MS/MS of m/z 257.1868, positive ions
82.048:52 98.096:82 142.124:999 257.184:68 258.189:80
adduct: [M+H]+
neutral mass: 256.1787
formula: C13H24N2O3
rdbe: 3
groups: lactone, alcohol, tertiary amine, piperidine
smiles: CN(CC1CCN(CCO)CC1)C1CCOC1=O
instrument: Bruker timsTOF Pro 2
collision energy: stepped 20/40/60 eV
ccs: 152.1
